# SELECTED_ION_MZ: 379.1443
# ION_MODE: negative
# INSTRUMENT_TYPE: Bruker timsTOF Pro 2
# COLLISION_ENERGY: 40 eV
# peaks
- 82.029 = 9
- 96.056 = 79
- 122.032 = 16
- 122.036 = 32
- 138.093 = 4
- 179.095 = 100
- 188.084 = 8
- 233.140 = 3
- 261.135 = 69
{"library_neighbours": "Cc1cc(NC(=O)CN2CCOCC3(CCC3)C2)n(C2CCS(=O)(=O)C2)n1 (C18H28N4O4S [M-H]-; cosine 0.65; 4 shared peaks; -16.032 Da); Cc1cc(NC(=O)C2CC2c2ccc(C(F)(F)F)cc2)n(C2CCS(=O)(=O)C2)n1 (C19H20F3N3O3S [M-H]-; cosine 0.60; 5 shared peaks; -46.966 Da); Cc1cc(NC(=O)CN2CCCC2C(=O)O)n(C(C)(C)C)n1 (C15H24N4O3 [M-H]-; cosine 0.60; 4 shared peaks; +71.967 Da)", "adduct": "[M-H]-", "candidate_formulas": "C17H24N4O4S (-0.7 ppm), C12H25ClN8O2S (+1.6 ppm), C17H21F5N2O2 (-2.0 ppm), C9H20F4N8O4 (-7.3 ppm); 103 CHNOPSFCl formulas within 10 ppm", "formula": "C17H24N4O4S", "fragments": "261.135 C13H17N4O2-; 179.095 C8H11N4O-; 96.056 C4H6N3-", "groups": "amide; sulfone; tertiary amine; furan; pyrazole", "smiles": "CCN(CC(=O)Nc1cc(C)nn1C1CCS(=O)(=O)C1)Cc1ccoc1", "name": "N-[1-(1,1-dioxo-1lambda6-thiolan-3-yl)-3-methyl-1H-pyrazol-5-yl]-2-{ethyl[(furan-3-yl)methyl]amino}acetamide"}
